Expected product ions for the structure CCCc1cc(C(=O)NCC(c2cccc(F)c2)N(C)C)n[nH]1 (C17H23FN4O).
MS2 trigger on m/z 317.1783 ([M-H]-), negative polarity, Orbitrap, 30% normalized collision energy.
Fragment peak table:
[
41.9981|21 CNO-
109.0766|7 C6H9N2-
152.0823|100 C7H10N3O-
164.0822|3 C8H10N3O-
317.1777|3 C17H22FN4O-
]
